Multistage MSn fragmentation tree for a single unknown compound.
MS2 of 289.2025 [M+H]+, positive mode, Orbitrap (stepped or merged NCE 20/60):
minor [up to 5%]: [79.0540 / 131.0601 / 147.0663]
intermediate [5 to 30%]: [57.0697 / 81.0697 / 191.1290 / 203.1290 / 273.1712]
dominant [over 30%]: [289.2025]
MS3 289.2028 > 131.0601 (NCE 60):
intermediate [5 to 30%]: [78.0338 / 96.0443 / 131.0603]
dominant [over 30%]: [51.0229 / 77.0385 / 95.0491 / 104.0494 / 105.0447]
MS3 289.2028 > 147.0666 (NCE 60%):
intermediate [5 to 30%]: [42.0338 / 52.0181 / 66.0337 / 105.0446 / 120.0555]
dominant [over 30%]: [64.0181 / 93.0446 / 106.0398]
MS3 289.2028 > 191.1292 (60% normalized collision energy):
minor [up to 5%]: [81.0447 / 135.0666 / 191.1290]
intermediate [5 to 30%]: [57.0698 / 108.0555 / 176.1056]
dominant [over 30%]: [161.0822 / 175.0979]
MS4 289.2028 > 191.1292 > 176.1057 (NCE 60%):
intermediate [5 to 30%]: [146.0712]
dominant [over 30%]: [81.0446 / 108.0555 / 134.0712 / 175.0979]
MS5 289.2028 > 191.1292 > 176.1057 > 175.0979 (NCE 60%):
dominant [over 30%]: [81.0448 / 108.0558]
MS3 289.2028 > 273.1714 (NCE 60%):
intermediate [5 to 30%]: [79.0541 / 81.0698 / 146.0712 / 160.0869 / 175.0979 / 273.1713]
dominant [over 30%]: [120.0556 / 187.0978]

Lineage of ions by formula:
C16H25N4O+ -(C9H18O)-> C7H7N4+
C16H25N4O+ -(C6H10O)-> C10H15N4+ -(CH3)-> C9H12N4+ -(H)-> C9H11N4+
C16H25N4O+ -(CH4)-> C15H21N4O+
Formula	C16H24N4O
Smiles	CC(C)(C)c1cc2c(N3CCC(CO)CC3)nccn2n1
